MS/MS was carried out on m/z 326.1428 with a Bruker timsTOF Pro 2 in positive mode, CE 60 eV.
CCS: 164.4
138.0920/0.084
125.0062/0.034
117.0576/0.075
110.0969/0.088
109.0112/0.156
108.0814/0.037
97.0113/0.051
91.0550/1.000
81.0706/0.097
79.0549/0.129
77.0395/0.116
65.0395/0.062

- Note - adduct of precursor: [M+H]+
- What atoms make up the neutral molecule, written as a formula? C16H23NO4S
- Assign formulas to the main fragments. 109.0112 C6H5S+, 91.0550 C7H7+, 81.0706 C6H9+, 79.0549 C6H7+, 77.0395 C6H5+
- Which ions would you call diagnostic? 91.0550 = benzyl/tropylium; 77.0395 = phenyl
- Top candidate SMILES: COCc1ccccc1S(=O)(=O)N1CCOCC2(CCC2)C1
